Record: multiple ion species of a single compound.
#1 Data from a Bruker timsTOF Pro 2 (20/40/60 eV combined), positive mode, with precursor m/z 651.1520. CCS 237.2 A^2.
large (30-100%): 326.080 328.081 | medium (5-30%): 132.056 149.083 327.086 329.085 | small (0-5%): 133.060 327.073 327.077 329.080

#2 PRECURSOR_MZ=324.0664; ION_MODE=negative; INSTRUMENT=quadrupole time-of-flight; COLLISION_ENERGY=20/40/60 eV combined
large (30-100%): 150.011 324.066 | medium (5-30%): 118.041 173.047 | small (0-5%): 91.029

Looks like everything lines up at 325.0724 from 651.1520 as [2M+H]+; 325.0737 from 324.0664 as [M-H]- neutral.
Best-fit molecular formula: C16H12ClN5O. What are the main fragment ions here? from the [2M+H]+ precursor, 326.080 C16H13ClN5O+; 149.083 C7H9N4+; 132.056 C7H6N3+. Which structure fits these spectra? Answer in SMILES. O=C(NCc1nnc2ccccn12)c1[nH]c2ccccc2c1Cl.
